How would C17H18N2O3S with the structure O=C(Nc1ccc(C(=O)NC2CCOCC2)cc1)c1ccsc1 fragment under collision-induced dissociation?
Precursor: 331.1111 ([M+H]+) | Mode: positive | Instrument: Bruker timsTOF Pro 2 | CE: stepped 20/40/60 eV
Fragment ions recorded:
82.995=0.06|110.990=0.92|120.045=0.02|121.029=0.21|230.028=1.00|232.025=0.06|331.111=0.03
